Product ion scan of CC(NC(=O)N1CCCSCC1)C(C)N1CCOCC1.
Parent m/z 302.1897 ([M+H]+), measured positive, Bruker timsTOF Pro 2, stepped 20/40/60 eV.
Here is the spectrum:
101.0426(25.3) C5H9S+
116.0170(9.1) C4H6NOS+
118.0691(22.6) C5H12NS+
142.1233(8.9) C8H16NO+
144.0483(29.2) C6H10NOS+
185.1289(61.9) C9H17N2O2+
215.1219(100.0) C10H19N2OS+
302.1903(88.1) C14H28N3O2S+
